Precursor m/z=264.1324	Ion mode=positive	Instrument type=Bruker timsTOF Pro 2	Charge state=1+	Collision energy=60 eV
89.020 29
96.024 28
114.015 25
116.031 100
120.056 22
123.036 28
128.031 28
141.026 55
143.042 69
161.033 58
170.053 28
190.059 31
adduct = [M+H]+
formula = C11H16F3N3O
smiles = FC(F)(F)c1cc(C)nc(NCC(O)CCC)n1
